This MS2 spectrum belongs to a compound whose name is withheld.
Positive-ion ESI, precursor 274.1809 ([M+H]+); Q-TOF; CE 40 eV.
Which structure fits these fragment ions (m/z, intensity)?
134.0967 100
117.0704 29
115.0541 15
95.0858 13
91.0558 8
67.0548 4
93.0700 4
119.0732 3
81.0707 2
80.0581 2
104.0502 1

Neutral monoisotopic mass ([M+H]+): 274.1809 - 1.0073 = 273.1736 Da
Mass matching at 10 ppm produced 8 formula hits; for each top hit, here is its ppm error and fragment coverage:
C10H23N7S +0.2 ppm, 70%
C17H23NO2 +2.7 ppm, 95%
C10H20FN7O +8.4 ppm, 74%
In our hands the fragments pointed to C17H23NO2: +2.7 ppm, RDBE 7.
Identify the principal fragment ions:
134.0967 C9H12N+, loss of C8H12O2
119.0732 C8H9N+, loss of C9H15O2
117.0704 C9H9+, loss of C8H15NO2
115.0541 C9H7+, loss of C8H17NO2
95.0858 C7H11+, loss of C10H13NO2
93.0700 C7H9+, loss of C10H15NO2
91.0558 C7H7+, loss of C10H17NO2
67.0548 C5H7+, loss of C12H17NO2
Cleavage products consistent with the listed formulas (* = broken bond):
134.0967 *NC1(c2ccccc2)CC1
117.0704 *C1(c2ccccc2)CC1
115.0541 *C1(c2ccccc2)CC1
95.0858 *CC1(*)CCCCC1
Structure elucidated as O=C(CC1(O)CCCCC1)NC1(c2ccccc2)CC1; its formula is C17H23NO2.
Remember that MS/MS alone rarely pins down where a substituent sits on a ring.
